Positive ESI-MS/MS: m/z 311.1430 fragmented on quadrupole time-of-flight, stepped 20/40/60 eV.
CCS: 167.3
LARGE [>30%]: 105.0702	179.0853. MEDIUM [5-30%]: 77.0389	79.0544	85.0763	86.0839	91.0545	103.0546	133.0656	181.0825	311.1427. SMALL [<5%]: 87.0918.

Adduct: [M+H]+
Formula: C15H22N2O3S
Smiles: CCS(=O)(=O)N1CCN(C(=O)CCc2ccccc2)CC1
